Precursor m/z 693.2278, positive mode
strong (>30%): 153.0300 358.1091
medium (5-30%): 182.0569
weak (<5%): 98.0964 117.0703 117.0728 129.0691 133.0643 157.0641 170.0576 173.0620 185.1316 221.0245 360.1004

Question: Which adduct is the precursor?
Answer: [2M+Na]+
Question: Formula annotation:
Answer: C17H21NO4S
Question: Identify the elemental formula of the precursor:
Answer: C34H42N2NaO8S2+
Question: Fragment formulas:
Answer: 358.1091 C17H21NNaO4S+, 98.0964 C6H12N+
Question: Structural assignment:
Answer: COc1ccc(S(=O)(=O)NC2CCCCC2O)c2ccccc12
Question: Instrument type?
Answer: Bruker timsTOF Pro 2
Question: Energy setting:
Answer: 60 eV
Question: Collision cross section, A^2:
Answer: 265.1
